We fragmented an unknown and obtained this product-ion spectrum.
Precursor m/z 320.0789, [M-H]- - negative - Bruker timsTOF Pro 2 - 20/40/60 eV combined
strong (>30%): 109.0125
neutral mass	321.0857
fragments	109.0125 C6H5S-
formula	C16H19NO2S2
smiles	C(CSc1ccccc1)NS(=O)(=O)c1ccc(C)cc1C
